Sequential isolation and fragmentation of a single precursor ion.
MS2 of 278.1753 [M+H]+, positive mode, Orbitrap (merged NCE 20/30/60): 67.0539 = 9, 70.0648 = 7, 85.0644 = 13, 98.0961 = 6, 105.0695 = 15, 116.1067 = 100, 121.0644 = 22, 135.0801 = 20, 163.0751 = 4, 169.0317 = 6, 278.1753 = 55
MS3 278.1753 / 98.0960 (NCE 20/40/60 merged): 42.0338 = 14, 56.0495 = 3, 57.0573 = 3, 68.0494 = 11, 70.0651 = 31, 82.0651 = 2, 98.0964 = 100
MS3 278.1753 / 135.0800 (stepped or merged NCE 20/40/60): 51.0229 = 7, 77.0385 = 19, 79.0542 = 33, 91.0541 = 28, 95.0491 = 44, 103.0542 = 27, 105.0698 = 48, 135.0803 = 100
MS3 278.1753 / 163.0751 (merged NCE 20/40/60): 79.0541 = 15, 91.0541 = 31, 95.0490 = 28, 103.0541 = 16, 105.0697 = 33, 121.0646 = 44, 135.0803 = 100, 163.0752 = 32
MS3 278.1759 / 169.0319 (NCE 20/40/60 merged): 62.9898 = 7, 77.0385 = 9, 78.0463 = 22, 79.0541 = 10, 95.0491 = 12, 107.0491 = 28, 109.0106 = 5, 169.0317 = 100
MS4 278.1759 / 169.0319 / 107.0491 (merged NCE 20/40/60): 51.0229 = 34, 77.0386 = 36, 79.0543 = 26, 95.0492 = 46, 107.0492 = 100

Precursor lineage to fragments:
C16H24NO3+, minus C10H12O3 gives C6H12N+
C16H24NO3+, minus C7H13NO2 gives C9H11O+
C16H24NO3+, minus C6H13NO gives C10H11O2+
Top-ranked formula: C16H23NO3. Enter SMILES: COc1cccc(CCC(=O)N(C)CC2CCCO2)c1.
